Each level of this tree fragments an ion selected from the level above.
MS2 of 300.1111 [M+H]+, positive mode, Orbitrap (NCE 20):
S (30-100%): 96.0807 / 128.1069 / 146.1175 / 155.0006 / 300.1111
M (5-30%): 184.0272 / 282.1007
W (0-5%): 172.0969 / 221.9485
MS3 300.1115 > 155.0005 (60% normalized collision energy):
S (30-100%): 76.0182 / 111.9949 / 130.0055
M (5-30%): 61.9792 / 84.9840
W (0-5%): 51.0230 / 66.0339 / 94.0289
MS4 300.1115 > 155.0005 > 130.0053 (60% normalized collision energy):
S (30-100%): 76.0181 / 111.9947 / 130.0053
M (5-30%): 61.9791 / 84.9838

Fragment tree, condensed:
C13H19ClN3O3+ -(C7H15NO2)-> C6H4ClN2O+
- Elemental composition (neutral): C13H18ClN3O3
- Give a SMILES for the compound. COCC1(O)CCN(C(=O)Nc2ccc(Cl)cn2)CC1
